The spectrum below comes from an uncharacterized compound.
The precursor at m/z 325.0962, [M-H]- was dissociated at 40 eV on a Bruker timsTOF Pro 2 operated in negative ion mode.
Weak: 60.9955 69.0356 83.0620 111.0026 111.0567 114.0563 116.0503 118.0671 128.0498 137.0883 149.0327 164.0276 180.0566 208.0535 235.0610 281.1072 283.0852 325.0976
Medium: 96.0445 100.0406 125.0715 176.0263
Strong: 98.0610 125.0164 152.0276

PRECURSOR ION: C15H18ClN2O4-
FORMULA: C15H19ClN2O4
RDBE: 7
SMILES: c1c(C(=O)O)ccc(Cl)c1CN1CCOC(CNC(C)=O)C1
